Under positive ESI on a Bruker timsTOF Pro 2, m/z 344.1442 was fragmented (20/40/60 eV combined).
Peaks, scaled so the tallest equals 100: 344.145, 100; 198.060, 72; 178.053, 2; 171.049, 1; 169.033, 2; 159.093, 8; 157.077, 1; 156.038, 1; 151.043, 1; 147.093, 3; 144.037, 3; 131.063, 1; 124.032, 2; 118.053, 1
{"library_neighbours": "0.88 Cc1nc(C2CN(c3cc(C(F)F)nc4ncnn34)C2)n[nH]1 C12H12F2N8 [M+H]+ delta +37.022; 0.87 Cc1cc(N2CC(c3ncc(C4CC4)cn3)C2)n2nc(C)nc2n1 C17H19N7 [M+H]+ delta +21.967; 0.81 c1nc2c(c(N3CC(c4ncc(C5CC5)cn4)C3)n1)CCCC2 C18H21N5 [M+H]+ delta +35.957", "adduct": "[M+H]+", "candidate_formulas": "C12H23F2N3O4S (-2.4 ppm), C16H15F2N7 (+3.6 ppm), C23H21NS (-7.4 ppm), C20H22ClNO2 (+8.8 ppm); 57 CHNOPSFCl formulas within 10 ppm", "formula": "C16H15F2N7", "smiles": "FC(F)c1cc(N2CC(c3ncc(C4CC4)cn3)C2)n2ncnc2n1"}
